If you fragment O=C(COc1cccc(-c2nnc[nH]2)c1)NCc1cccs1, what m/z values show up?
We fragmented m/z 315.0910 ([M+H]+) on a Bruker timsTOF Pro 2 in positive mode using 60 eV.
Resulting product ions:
Major [above 30% of base peak]: m/z 97.0109
Moderate [5-30%]: m/z 93.0336	99.0064	120.0447	135.0558	162.0667
Minor [below 5%]: m/z 68.9795	85.0106	119.0365	134.0706
Ion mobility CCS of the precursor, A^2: 182.0
